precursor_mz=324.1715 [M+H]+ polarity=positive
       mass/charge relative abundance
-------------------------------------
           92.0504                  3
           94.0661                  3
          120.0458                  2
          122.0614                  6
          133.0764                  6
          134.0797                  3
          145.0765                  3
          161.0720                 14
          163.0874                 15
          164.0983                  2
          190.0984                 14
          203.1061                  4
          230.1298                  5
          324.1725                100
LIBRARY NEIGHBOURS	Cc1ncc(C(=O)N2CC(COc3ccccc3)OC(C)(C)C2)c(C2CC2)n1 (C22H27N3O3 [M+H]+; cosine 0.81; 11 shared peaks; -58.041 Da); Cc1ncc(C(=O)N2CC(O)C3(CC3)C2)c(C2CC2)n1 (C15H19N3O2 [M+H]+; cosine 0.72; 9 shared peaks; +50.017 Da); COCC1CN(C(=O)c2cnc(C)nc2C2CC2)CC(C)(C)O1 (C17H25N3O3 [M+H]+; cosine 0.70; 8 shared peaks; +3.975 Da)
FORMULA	C19H21N3O2
FRAGMENTS	190.0984 C10H12N3O+; 163.0874 C9H11N2O+; 161.0720 C9H9N2O+
RDBE	11
SMILES	Cc1ncc(C(=O)N2CCC(Oc3ccccc3)C2)c(C2CC2)n1
INSTRUMENT	Bruker timsTOF Pro 2
COLLISION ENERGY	20/40/60 eV combined
CCS	177.2
